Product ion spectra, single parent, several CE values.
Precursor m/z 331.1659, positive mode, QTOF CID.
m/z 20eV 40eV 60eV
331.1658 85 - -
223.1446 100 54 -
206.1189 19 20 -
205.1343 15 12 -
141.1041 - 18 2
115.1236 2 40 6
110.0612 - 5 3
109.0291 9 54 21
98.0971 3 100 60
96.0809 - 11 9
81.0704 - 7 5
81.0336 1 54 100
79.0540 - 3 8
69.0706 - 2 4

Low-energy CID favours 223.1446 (C12H19N2O2+), whereas high-energy CID favours 81.0336 (C5H5O+).
1. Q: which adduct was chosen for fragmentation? [M+H]+
2. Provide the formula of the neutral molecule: C18H22N2O4
3. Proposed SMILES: C(C(=O)N1CCCC(CNC(=O)Cc2ccoc2)C1)c1ccoc1
